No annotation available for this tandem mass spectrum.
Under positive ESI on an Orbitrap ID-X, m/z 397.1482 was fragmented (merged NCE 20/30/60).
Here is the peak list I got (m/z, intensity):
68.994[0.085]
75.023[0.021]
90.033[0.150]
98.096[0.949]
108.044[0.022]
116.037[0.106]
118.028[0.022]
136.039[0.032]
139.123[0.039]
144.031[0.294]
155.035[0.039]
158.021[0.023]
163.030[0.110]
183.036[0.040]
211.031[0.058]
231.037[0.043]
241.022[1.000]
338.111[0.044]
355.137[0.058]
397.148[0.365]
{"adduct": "[M+H]+", "formula": "C18H19F3N4O3", "smiles": "CC(=O)NCC1CCN(C(=O)c2ccc(-c3noc(C(F)(F)F)n3)cc2)CC1"}
